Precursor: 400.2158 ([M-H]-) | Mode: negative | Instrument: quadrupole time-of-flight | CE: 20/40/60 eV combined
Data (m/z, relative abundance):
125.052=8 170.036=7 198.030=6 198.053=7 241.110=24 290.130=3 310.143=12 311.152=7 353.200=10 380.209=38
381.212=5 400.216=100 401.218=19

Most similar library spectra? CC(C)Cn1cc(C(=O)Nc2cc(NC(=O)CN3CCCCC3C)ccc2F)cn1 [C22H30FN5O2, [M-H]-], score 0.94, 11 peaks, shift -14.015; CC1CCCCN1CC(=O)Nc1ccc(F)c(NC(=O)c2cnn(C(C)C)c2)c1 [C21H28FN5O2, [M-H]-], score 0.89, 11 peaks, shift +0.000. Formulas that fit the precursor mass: C21H28FN5O2 (+0.9 ppm), C20H33ClFN3O2 (-3.6 ppm), C15H30F3N5O4 (-4.8 ppm); 59 CHNOPSFCl formulas within 10 ppm. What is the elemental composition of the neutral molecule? C21H28FN5O2. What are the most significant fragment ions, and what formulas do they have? 380.209 C21H26N5O2-; 353.200 C20H25N4O2-; 311.152 C17H19N4O2-; 310.143 C17H18N4O2-; 241.110 C13H13N4O-; 125.052 C6H6FN2-. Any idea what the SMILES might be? CCCn1cc(C(=O)Nc2cc(NC(=O)CN3CCCCC3C)ccc2F)cn1.
